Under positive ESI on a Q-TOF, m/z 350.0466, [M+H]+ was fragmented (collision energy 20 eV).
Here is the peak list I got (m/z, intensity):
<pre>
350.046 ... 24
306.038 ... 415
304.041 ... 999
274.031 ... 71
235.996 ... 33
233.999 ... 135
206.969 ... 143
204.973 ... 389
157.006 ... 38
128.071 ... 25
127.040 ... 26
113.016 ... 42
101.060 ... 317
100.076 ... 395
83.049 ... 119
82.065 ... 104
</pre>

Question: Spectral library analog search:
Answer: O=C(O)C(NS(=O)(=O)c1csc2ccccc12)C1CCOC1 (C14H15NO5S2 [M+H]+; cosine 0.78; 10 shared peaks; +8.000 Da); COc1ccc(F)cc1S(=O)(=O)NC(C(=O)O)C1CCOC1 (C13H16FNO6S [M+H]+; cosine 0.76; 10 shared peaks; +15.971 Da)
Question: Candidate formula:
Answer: C13H16ClNO6S
Question: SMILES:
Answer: COc1ccc(Cl)cc1S(=O)(=O)NC(C(=O)O)C1CCOC1
